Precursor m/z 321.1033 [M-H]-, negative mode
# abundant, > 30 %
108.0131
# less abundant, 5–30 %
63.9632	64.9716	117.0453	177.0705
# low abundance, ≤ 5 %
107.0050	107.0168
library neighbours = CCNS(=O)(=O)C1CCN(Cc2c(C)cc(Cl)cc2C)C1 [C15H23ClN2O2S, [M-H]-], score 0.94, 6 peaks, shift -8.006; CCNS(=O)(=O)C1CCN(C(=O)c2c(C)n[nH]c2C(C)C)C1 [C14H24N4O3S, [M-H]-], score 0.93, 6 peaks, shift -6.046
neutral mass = 322.1100
candidate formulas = C14H18N4O3S (+1.9 ppm), C11H16F6N2O2 (-3.2 ppm), C10H17F2N6O2P (-4.0 ppm); 60 CHNOPSFCl formulas within 10 ppm
formula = C14H18N4O3S
fragments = 177.0705 C6H13N2O2S-, 117.0453 C7H5N2-, 108.0131 C2H6NO2S-, 64.9716 HO2S-, 63.9632 O2S-
groups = amide, sulfonamide, pyridine, pyrrolidine, pyrazole
smiles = CCNS(=O)(=O)C1CCN(C(=O)c2cnn3ccccc23)C1
instrument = Bruker timsTOF Pro 2
collision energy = 40 eV
ccs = 173.1
